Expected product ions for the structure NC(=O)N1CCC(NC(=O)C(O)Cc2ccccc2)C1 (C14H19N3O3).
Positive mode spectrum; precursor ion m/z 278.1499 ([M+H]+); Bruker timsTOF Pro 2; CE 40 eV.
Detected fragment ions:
| m/z | rel. int. |
|---|---|
| 85.0405 | 262 |
| 91.0542 | 115 |
| 103.0548 | 972 |
| 113.0726 | 108 |
| 121.0657 | 180 |
| 130.0663 | 234 |
| 131.0498 | 999 |
| 141.0683 | 101 |
